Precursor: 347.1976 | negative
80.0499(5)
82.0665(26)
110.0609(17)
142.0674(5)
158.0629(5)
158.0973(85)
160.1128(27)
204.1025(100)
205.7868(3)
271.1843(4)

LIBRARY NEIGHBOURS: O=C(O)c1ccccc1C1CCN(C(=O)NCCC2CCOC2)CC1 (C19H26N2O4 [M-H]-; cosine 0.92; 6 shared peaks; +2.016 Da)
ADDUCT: [M-H]-
FORMULA: C19H28N2O4
FRAGMENTS: 160.1128 C11H14N-; 158.0973 C11H12N-; 82.0665 C5H8N-
SMILES: CCC(C)(CNC(=O)N1CCC(c2ccccc2C(=O)O)CC1)OC
INSTRUMENT: Bruker timsTOF Pro 2
COLLISION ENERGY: 40 eV
CCS: 204.9
